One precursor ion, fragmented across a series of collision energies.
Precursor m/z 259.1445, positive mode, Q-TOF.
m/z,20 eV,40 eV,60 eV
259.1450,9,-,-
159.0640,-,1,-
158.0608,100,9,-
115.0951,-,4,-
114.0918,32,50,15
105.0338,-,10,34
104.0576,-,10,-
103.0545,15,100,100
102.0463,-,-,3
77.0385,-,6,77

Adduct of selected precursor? [M+H]+
Peak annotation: 158.0608 C10H8NO+; 114.0918 C6H12NO+; 77.0385 C6H5+
Molecular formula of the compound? C15H18N2O2
Canonical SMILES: CC1COCCN1Cc1ncc(-c2ccccc2)o1
